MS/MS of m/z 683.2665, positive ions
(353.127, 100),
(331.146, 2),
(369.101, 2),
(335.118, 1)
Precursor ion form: [2M+Na]+
Neutral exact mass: 330.1380
Formula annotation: C18H19FN2O3
Precursor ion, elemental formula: C36H38F2N4NaO6+
Identify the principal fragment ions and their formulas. 353.127 C18H19FN2NaO3+
Instrument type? Bruker timsTOF Pro 2
Energy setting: stepped 20/40/60 eV
Collision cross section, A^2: 242.1
